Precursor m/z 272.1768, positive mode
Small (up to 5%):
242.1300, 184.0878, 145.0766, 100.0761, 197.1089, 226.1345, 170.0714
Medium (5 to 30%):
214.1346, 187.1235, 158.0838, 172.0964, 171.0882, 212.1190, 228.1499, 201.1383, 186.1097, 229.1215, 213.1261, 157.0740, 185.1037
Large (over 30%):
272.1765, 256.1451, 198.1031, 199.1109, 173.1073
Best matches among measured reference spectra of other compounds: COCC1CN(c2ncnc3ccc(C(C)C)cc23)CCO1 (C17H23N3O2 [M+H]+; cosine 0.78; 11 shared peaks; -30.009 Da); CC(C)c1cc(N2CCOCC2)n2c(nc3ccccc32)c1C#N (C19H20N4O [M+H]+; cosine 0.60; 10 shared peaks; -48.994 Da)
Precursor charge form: [M+H]+
Molecule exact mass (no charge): 271.1685
Which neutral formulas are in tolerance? C13H22FN3O2 (-0.3 ppm), C8H23ClFN7 (+2.9 ppm), C16H21N3O (+3.9 ppm), C13H25N3OS (-8.5 ppm), C11H21F4N3 (+8.7 ppm); 9 CHNOPSFCl formulas within 10 ppm
Which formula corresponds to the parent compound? C16H21N3O
Fragment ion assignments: 256.1451 C15H18N3O+, 229.1215 C13H15N3O+, 228.1499 C14H18N3+, 214.1346 C13H16N3+, 212.1190 C13H14N3+, 198.1031 C12H12N3+, 173.1073 C11H13N2+, 158.0838 C10H10N2+
Any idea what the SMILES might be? C1(C)CN(c2ncnc3ccc(C(C)C)cc23)CCO1
Which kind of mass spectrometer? Bruker timsTOF Pro 2
CE: 40 eV
